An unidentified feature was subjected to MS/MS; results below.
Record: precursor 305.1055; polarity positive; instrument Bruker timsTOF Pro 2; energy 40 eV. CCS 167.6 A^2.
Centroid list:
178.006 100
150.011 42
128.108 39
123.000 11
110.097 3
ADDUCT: [M+H]+
NEUTRAL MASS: 304.0979
FRAGMENTS: 178.006 C9H5ClNO+; 150.011 C8H5ClN+; 128.108 C7H14NO+
FORMULA: C16H17ClN2O2
RDBE: 9
NAME: 3-chloro-2-{octahydrocyclopenta[b][1,4]oxazine-4-carbonyl}-1H-indole
SMILES: O=C(c1[nH]c2ccccc2c1Cl)N1CCOC2CCCC21
